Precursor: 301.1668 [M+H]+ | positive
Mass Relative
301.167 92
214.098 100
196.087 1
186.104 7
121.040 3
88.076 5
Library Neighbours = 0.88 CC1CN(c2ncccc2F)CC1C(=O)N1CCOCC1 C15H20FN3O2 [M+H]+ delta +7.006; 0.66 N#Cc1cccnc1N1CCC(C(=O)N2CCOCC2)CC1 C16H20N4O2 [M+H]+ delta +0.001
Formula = C16H20N4O2
Fragments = 214.098 C12H12N3O+; 186.104 C11H12N3+; 88.076 C4H10NO+
Smiles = C(#N)c1cccnc1N1CCCC(C(=O)N2CCOCC2)C1
Instrument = Bruker timsTOF Pro 2
Collision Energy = 20 eV
Ccs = 170.8
